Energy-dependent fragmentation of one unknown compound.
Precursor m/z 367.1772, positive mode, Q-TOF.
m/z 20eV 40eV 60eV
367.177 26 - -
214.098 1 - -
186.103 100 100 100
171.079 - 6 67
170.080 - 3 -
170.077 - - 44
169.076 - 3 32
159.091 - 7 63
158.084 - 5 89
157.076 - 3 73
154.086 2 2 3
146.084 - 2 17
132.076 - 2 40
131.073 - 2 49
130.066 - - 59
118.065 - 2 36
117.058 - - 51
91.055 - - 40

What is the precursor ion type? [M+H]+
Interpreted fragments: 186.103 C11H12N3+, 169.076 C11H9N2+, 159.091 C10H11N2+, 158.084 C10H10N2+, 157.076 C10H9N2+, 146.084 C9H10N2+, 131.073 C9H9N+, 130.066 C9H8N+
Which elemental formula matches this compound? C20H22N4O3
Proposed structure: COc1ccc(NC(=O)CNc2cc(-n3cccn3)ccc2C)cc1OC
